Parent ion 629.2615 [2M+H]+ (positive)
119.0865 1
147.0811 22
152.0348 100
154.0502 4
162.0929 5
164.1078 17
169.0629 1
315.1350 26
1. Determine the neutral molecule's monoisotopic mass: 314.1267
2. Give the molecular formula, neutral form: C17H18N2O4
3. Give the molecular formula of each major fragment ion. 315.1350 C17H19N2O4+, 164.1078 C10H14NO+, 162.0929 C10H12NO+, 152.0348 C7H6NO3+, 147.0811 C10H11O+
4. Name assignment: 5-[2-(4-hydroxyphenyl)pyrrolidine-1-carbonyl]-4-methoxy-1,2-dihydropyridin-2-one
5. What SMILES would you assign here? COc1cc(=O)[nH]cc1C(=O)N1CCCC1c1ccc(O)cc1
6. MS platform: Bruker timsTOF Pro 2
7. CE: 60 eV
8. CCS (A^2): 236.7
